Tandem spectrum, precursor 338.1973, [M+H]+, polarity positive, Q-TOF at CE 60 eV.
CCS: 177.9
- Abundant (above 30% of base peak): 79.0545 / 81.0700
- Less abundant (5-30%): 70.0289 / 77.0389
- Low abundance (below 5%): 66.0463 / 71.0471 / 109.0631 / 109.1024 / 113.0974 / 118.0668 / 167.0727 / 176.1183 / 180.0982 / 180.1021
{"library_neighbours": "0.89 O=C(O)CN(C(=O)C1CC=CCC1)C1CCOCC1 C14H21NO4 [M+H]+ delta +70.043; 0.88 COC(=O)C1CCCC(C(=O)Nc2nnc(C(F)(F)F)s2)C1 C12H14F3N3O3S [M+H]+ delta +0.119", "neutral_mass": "337.1889", "formula": "C18H27NO5", "fragments": "81.0700 C6H9+, 79.0545 C6H7+, 77.0389 C6H5+, 70.0289 C3H4NO+", "smiles": "COC1CCCC(OC(=O)C(C)N2C(=O)C3CCCCC3C2=O)C1"}
